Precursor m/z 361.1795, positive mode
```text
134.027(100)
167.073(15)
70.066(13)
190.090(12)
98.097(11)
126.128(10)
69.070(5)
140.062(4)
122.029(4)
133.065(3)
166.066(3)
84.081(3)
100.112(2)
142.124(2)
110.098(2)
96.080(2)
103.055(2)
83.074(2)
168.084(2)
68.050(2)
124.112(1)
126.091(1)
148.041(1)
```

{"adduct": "[M+H]+", "formula": "C16H28N2O5S", "smiles": "CCCCC(C(=O)N1CC(C)C(C)(C(=O)O)C1)N1CCCS1(=O)=O", "instrument": "Bruker timsTOF Pro 2", "collision_energy": "60 eV", "ccs": "182.7"}
